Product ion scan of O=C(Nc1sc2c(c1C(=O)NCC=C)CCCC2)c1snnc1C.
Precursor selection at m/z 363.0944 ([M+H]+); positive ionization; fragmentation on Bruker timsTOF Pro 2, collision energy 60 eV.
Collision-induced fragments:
91.0544	150
98.9904	70
116.0502	127
117.0572	85
122.0066	65
123.0270	116
135.0269	149
150.0369	312
151.0151	84
161.0059	69
174.0379	78
178.0327	285
188.0536	79
206.0276	999
216.0487	372
217.0198	86
